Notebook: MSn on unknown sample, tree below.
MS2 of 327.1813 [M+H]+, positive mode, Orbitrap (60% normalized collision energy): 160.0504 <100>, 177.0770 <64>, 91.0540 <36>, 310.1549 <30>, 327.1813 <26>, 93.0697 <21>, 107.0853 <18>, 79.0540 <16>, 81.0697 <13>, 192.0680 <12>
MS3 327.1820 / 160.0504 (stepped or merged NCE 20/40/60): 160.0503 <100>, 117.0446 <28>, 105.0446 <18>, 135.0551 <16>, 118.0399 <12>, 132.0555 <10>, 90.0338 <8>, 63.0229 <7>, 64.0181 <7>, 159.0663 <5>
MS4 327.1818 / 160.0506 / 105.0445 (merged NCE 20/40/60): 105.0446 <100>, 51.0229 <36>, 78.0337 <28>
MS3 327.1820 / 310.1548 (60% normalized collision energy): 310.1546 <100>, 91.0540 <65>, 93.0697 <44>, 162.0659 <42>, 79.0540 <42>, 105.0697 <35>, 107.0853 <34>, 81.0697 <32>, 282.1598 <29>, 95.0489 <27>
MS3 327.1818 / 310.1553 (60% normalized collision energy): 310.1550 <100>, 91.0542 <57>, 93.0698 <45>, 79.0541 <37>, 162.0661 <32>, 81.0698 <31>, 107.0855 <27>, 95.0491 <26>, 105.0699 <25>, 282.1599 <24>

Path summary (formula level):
C18H23N4O2+, minus C10H17NO gives C8H6N3O+, minus C2HNO gives C6H5N2+
C18H23N4O2+, minus H3N gives C18H20N3O2+
C18H23N4O2+, minus H3N gives C18H20N3O2+
From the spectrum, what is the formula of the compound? C18H22N4O2
What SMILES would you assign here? NC(=O)c1cnc2[nH]ccc2c1NC1C2CC3CC1CC(O)(C3)C2
Name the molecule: Peficitinib
